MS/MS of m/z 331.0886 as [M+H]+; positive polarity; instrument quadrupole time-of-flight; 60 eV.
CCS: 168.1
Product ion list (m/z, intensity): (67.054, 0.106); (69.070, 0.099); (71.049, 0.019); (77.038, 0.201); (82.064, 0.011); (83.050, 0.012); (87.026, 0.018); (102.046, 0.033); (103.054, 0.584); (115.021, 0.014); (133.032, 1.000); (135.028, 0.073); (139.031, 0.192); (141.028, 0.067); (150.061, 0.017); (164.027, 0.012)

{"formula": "C14H19ClN2O3S", "smiles": "O=C(NCCc1cccc(Cl)c1)NCC1CCS(=O)(=O)C1"}
